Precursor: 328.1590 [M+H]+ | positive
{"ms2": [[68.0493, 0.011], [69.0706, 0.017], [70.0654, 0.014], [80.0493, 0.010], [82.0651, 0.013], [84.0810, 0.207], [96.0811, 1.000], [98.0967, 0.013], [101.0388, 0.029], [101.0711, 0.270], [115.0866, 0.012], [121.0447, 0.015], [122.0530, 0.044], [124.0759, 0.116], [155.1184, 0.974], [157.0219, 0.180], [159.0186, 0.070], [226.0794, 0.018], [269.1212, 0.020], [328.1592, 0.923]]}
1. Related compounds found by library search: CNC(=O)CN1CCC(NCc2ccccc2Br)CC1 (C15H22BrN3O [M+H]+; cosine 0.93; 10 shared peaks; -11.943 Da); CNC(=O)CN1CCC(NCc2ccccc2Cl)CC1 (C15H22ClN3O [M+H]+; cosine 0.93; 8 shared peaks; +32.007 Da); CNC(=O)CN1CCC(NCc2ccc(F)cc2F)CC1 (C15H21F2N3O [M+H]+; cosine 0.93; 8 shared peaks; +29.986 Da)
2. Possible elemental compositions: C16H23ClFN3O (+1.1 ppm), C13H24ClF2N3O2 (-2.4 ppm), C19H22ClN3 (+4.6 ppm); 33 CHNOPSFCl formulas within 10 ppm
3. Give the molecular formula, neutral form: C16H23ClFN3O
4. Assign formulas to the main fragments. 157.0219 C8H7ClF+; 155.1184 C8H15N2O+; 101.0711 C4H9N2O+; 96.0811 C6H10N+; 84.0810 C5H10N+
5. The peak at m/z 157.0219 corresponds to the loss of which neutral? C8H17N3O
6. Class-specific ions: 84.0810 = tetrahydropyridinium (piperidine type)
7. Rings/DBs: 6
8. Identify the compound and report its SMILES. CNC(=O)CN1CCC(NCc2c(F)cc(C)cc2Cl)CC1
9. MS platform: Bruker timsTOF Pro 2
10. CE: stepped 20/40/60 eV
11. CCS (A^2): 173.1
